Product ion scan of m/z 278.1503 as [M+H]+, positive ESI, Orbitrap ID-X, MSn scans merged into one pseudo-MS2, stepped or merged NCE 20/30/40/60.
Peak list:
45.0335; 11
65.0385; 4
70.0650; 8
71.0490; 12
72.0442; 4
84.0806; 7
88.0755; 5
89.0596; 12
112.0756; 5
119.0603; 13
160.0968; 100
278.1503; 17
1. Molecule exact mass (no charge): 277.1426
2. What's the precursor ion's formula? C14H20N3O3+
3. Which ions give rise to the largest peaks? 160.0968 C7H14NO3+, 119.0603 C7H7N2+, 71.0490 C4H7O+, 70.0650 C4H8N+, 45.0335 C2H5O+
4. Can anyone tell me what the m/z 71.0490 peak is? C4H7O+
5. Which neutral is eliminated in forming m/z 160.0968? C7H6N2
6. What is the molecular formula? C14H19N3O3
7. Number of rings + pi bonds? 7
8. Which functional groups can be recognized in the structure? amide, alcohol, benzene ring, imidazole
9. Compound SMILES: CC(O)C(=O)NC(C)(CO)Cn1cnc2ccccc21
